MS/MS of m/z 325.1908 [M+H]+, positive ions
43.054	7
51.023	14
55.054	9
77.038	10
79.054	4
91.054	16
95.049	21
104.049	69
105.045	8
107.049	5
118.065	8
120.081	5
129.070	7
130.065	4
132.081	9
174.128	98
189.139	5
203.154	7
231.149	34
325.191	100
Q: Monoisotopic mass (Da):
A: 324.1838
Q: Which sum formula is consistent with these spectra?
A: C20H24N2O2
Q: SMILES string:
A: C(CCC)CC(=NNC(=O)COc1ccccc1)c1ccccc1
Q: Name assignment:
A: 2-PHENOXY-N'-[(1Z)-1-PHENYLHEXYLIDENE]ACETOHYDRAZIDE
Q: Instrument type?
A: Orbitrap ID-X, MSn scans merged into one pseudo-MS2
Q: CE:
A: merged NCE 20/30/40/60
